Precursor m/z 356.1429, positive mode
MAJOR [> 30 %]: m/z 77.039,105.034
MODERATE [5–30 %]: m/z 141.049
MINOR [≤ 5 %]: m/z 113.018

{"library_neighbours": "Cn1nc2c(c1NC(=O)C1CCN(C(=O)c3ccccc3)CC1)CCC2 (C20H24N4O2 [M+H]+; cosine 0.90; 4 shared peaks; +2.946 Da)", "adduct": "[M+H]+", "candidate_formulas": "C13H20F3N3O5 (+0.3 ppm), C19H21N3O2S (+0.5 ppm), C14H19F2N7S (-9.7 ppm); 71 CHNOPSFCl formulas within 10 ppm", "formula": "C19H21N3O2S", "fragments": "141.049 C6H9N2S+, 105.034 C7H5O+, 77.039 C6H5+", "diagnostic_ions": "105.034 = benzoyl, 77.039 = phenyl", "smiles": "c1cccc(C(=O)N2CCCC(C(=O)Nc3nc(C4CC4)cs3)C2)c1", "name": "1-benzoyl-N-(4-cyclopropyl-1,3-thiazol-2-yl)piperidine-3-carboxamide", "instrument": "Bruker timsTOF Pro 2", "collision_energy": "60 eV", "ccs": "184.2"}
